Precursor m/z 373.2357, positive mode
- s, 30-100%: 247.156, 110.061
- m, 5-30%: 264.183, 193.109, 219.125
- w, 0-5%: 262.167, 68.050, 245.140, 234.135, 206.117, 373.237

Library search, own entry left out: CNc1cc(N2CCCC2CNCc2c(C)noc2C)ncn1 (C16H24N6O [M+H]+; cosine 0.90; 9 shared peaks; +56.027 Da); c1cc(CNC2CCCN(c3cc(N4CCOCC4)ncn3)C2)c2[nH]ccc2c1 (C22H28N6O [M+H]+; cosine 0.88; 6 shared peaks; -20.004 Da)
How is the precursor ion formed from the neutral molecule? [M+H]+
Which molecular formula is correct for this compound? C19H28N6O2
Formula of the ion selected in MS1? C19H29N6O2+
What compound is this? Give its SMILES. N1(c2cc(N3CCOCC3)ncn2)CCCC(NCc2c(C)noc2C)C1
MS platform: Bruker timsTOF Pro 2
Which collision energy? 40 eV
CCS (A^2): 190.8
